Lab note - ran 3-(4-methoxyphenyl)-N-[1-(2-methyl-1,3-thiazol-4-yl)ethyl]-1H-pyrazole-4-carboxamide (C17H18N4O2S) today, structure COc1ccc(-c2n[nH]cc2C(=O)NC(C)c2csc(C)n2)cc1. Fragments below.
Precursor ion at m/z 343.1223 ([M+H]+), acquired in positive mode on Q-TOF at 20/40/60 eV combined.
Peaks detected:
77.0386 0.026
85.0107 0.085
126.0377 0.725
128.0345 0.042
143.0641 0.053
145.0650 0.025
146.0605 0.189
158.0479 0.118
174.0555 0.188
186.0426 0.073
201.0664 1.000
218.0928 0.089
343.1223 0.076
